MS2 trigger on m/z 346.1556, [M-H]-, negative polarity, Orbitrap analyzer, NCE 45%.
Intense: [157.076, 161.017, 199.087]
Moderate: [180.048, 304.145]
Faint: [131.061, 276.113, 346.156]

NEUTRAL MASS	347.1634
PRECURSOR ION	C21H20N3O2-
FRAGMENTS	304.145 C19H18N3O-; 199.087 C12H11N2O-; 157.076 C10H9N2-
NEUTRAL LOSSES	C2H2O (ketene) to 304.145
FORMULA	C21H21N3O2
RDBE	13
GROUPS	amide, benzene ring, pyridine
SMILES	CC(=O)Nc1cc(C(=O)NC(C)c2ccccc2)c2ccc(C)nc2c1
NAME	7-ACETAMIDO-2-METHYL-N-(1-PHENYLETHYL)QUINOLINE-5-CARBOXAMIDE
